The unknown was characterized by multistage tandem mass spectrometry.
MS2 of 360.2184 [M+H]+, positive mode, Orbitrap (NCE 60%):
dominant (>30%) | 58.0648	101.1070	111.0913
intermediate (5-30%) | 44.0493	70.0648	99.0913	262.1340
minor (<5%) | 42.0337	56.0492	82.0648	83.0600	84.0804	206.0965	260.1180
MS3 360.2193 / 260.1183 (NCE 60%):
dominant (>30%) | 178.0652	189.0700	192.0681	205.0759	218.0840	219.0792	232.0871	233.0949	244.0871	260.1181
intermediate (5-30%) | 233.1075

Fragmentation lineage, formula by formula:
C22H26N5+, minus C5H12N2 gives C17H14N3+
Q: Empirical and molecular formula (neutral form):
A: C22H25N5
Q: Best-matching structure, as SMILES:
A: CN1CCN(C=Nc2nc3c(c(-c4ccccc4)c2C#N)CCCC3)CC1
